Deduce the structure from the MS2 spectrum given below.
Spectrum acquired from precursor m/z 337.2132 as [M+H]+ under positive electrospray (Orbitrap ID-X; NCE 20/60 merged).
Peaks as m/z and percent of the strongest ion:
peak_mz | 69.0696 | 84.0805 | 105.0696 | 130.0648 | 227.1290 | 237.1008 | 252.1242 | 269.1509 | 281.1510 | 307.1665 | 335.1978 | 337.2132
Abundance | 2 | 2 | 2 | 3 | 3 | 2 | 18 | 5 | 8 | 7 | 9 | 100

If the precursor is [M+H]+, then M = 337.2132 - 1.0073 = 336.2059 Da.
Within 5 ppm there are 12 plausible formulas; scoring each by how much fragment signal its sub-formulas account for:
C15H29FN2O5 -0.4 ppm, 92%
C11H25F5N6 -0.5 ppm, 73%
C19H24N6 -1.0 ppm, 100%
C11H28N8O2S +1.0 ppm, 63%
C16H33FN2S2 -3.0 ppm, 54%
Assigned: C19H24N6; ppm error -1.0; rings + double bonds 11.
Explaining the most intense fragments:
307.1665 C17H19N6+, loss of C2H6
281.1510 C15H17N6+, loss of C4H8
269.1509 C14H17N6+, loss of C5H8
252.1242 C14H14N5+, loss of piperidine (C5H11N)
Matched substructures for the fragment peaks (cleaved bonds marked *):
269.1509 *N(*)c1nc(Nc2ccc(C)cc2C)c2cnn(C)c2n1
252.1242 *c1nc(Nc2ccc(C)cc2C)c2cnn(C)c2n1
Everything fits N-(2,4-dimethylphenyl)-1-methyl-6-(piperidin-1-yl)-1H-pyrazolo[3,4-d]pyrimidin-4-amine, C19H24N6, SMILES c1cc(C)cc(C)c1Nc1nc(N2CCCCC2)nc2c1cnn2C.
